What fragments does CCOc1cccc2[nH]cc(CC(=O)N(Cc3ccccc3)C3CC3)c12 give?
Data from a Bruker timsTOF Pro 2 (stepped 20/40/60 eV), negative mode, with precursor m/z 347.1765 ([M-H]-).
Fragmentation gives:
≤ 5 %: 120.047, 157.052 [C10H7NO-], 171.024, 210.057 [C13H8NO2-], 280.074, 319.143 [C20H19N2O2-]
5–30 %: 131.038 [C8H5NO-], 171.030, 227.084 [C13H11N2O2-], 318.135
> 30 %: 132.046 [C8H6NO-], 144.046 [C9H6NO-], 347.176 [C22H23N2O2-]
CCS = 183.9
